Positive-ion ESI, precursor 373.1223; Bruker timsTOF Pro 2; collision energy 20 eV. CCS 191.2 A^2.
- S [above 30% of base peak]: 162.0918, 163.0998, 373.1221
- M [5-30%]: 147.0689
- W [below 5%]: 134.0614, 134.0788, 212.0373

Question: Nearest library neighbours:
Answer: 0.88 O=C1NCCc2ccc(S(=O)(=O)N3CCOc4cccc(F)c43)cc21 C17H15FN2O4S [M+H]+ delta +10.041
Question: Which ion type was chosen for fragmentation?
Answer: [M+H]+
Question: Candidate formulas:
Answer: C19H20N2O4S (+1.7 ppm), C12H15ClF2N10 (+3.4 ppm), C15H24F3O3PS (+3.9 ppm), C18H23Cl2FN2O (-5.7 ppm), C18H23F2O2PS (+6.9 ppm); 129 CHNOPSFCl formulas within 10 ppm
Question: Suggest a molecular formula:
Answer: C19H20N2O4S
Question: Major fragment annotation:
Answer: 212.0373 C9H10NO3S+; 163.0998 C10H13NO+; 162.0918 C10H12NO+; 147.0689 C9H9NO+; 134.0614 C8H8NO+
Question: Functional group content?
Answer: lactam, aniline nitrogen, sulfonamide, benzene ring
Question: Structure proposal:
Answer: Cc1ccc2c(c1)N(S(=O)(=O)c1ccc3c(c1)CC(=O)N3C)CC(C)O2
